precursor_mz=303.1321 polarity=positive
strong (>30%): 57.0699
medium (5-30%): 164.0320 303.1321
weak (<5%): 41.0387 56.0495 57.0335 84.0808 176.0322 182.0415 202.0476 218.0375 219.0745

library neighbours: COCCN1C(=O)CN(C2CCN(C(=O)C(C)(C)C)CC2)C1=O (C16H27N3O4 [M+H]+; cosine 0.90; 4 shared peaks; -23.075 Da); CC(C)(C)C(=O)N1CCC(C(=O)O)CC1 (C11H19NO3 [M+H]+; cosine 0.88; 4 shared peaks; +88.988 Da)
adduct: [M+H]+
formula: C14H17F3N2O2
precursor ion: C14H18F3N2O2+
smiles: CC(C)(C)C(=O)N1CC(Oc2ccnc(C(F)(F)F)c2)C1
instrument: Orbitrap ID-X
collision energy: 45% (normalized)
